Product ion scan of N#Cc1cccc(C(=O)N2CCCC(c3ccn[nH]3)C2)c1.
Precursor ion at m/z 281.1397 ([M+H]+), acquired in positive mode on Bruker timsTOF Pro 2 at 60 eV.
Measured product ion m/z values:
74.0154:3[C6H2+] 75.0230:11[C6H3+] 76.0180:4[C5H2N+] 81.0448:3[C4H5N2+] 102.0342:100[C7H4N+] 130.0293:15[C8H4NO+] 130.0405:10[C7H4N3+]
CCS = 169.2
